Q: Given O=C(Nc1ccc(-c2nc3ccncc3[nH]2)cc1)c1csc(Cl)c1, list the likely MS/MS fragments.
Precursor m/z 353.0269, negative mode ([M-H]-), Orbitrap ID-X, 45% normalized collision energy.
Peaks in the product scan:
80.9799:445 192.0561:42 208.0747:259 209.0826:35 235.0619:999 274.0439:104 310.0207:72 353.0266:99
